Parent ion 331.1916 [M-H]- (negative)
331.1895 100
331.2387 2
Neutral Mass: 332.1988
Candidate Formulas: C20H28O4 (+0.4 ppm), C10H26F2N6O4 (+1.6 ppm), C17H29FO5 (-3.1 ppm), C21H24N4 (-3.7 ppm), C21H29FS (+4.4 ppm); 13 CHNOPSFCl formulas within 5 ppm
Formula: C20H28O4
Instrument: Orbitrap ID-X
Collision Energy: NCE 20/45/60 merged
